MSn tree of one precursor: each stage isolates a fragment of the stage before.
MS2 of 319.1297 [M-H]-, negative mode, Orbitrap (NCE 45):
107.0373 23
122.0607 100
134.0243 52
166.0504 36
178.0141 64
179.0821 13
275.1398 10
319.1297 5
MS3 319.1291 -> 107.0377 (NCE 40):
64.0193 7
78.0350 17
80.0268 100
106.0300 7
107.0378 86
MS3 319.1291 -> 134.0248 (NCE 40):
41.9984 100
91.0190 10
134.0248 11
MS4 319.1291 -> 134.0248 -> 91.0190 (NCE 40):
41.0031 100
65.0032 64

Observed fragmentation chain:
C16H19N2O5- -(C10H14NO4)-> C6H5NO-
C16H19N2O5- -(C9H15NO3)-> C7H4NO2- -(CHNO)-> C6H3O-
1. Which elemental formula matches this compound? C16H20N2O5
2. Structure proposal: COc1cc(NC(=O)CN2CCCCCC2=O)ccc1C(=O)O
